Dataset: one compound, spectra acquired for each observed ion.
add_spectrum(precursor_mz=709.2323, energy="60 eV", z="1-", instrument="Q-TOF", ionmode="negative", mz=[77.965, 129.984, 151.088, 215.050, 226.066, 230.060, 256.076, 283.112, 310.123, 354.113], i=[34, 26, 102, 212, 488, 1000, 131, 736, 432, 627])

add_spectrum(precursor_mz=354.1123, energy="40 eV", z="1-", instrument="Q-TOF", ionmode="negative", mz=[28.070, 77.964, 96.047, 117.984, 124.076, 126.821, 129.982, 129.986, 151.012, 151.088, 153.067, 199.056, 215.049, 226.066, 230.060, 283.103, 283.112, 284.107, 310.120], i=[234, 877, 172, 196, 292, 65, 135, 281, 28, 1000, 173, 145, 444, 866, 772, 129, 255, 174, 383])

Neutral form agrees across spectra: 355.1198 from 709.2323 as [2M-H]-; 355.1196 from 354.1123 as [M-H]-.
Formula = C15H21N3O5S
Fragments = from the [2M-H]- precursor, 354.113 C15H20N3O5S-, 310.123 C14H20N3O3S-, 256.076 C10H14N3O3S-, 230.060 C8H12N3O3S-, 226.066 C9H12N3O2S-
Smiles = C12(C(=O)O)CC(CN1S(=O)(=O)c1cnn(C3CCOCC3)c1)C2C
